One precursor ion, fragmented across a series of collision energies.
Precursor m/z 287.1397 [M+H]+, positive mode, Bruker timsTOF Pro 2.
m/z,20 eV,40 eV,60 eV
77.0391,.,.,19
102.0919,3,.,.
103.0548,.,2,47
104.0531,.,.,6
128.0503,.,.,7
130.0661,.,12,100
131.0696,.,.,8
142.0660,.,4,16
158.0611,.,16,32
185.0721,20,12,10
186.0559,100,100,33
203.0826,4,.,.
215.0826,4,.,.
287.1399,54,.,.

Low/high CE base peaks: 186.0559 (C11H8NO2+) / 130.0661 (C9H8N+).
Which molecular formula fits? C16H18N2O3
Top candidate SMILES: Cc1cccc2c(O)c(C(=O)NC3CCOCC3)cnc12
